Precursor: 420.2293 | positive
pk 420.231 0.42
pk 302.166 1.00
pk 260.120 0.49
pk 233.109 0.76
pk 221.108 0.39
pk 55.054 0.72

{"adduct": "[M+H]+", "candidate_formulas": "C18H35ClN5O2P (+0.8 ppm), C14H34FN5O6S (+1.5 ppm), C17H31ClFN7O2 (+2.0 ppm), C25H29N3O3 (+2.7 ppm); 44 CHNOPSFCl formulas within 5 ppm", "formula": "C25H29N3O3", "precursor_ion": "C25H30N3O3+", "fragments": "302.166 C20H20N3+; 233.109 C16H13N2+; 55.054 C4H7+", "class": "Organic nitrogen compounds > Organonitrogen compounds > Amines", "groups": "carboxylic acid, benzene ring", "smiles": "CC(C)N(CCCCOCC(=O)O)c1cnc(-c2ccccc2)c(-c2ccccc2)n1", "instrument": "Orbitrap ID-X", "collision_energy": "NCE 45"}
